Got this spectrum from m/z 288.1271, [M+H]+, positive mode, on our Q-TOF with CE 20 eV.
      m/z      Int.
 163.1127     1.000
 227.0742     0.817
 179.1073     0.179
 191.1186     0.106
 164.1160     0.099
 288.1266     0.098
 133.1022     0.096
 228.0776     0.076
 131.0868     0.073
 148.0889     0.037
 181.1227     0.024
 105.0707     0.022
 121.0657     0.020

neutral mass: 287.1191
precursor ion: C13H22NO4S+
fragments: 227.0742 C11H15O3S+, 163.1127 C11H15O+, 148.0889 C10H12O+, 133.1022 C10H13+, 131.0868 C10H11+
formula: C13H21NO4S
rdbe: 4
groups: alcohol, methoxy, sulfonamide, benzene ring
smiles: COc1cc(C)c(S(=O)(=O)NCCO)cc1C(C)C
